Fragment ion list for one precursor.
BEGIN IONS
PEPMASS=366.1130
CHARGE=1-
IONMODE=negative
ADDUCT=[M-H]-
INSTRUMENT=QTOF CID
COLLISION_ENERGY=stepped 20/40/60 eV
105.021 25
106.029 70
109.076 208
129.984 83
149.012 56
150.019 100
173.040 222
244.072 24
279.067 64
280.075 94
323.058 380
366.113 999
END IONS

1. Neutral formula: C16H21N3O5S
2. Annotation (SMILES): CC(C)Oc1ccc(C(=O)O)cc1NS(=O)(=O)c1cnn(C(C)C)c1
